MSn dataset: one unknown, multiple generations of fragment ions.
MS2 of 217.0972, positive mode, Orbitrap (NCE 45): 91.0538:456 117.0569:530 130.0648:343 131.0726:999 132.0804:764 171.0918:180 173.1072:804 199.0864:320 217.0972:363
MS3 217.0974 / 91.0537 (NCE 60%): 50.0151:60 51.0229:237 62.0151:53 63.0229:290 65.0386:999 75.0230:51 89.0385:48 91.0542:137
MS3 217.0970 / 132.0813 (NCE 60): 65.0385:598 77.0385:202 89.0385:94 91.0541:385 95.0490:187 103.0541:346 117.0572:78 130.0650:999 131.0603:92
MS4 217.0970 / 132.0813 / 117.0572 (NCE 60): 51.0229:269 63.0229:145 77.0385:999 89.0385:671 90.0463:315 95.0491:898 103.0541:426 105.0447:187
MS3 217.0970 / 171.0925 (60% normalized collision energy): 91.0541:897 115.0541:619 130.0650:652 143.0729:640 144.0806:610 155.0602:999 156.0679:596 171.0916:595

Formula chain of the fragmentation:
C12H13N2O2+, minus C5H6N2O2 gives C7H7+
C12H13N2O2+, minus CH2O2 gives C11H11N2+
{"adduct": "[M+H]+", "formula": "C12H12N2O2", "smiles": "Cc1ccc(-n2ncc(C(=O)O)c2C)cc1"}
